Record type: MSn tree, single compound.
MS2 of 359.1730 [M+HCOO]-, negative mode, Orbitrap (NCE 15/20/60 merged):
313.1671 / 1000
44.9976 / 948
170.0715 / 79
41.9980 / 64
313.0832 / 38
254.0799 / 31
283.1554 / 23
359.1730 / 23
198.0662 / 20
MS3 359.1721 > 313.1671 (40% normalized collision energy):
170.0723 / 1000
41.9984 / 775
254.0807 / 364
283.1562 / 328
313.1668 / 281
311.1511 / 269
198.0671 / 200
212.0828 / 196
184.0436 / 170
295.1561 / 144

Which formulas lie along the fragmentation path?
C18H23N4O4- -(CH2O2)-> C17H21N4O2-
Question: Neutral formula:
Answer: C17H22N4O2
Question: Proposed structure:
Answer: CCC(C)C(CO)NC(=O)c1cccc(Nc2ncccn2)c1
